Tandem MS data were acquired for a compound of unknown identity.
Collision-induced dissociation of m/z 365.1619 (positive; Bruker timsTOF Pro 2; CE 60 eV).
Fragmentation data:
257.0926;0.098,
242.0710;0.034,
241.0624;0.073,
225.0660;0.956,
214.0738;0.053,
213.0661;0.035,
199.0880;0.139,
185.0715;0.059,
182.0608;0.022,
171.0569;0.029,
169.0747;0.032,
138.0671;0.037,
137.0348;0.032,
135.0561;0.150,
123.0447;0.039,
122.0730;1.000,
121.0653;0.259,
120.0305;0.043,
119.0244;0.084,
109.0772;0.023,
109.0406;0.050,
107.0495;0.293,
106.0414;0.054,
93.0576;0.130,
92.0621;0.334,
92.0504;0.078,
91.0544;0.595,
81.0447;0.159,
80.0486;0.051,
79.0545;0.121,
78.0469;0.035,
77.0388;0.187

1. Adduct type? [M+H]+
2. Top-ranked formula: C20H20N4O3
3. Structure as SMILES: COc1cc(C)ccc1Oc1ccc(NC(=O)NCc2cccnc2)cn1
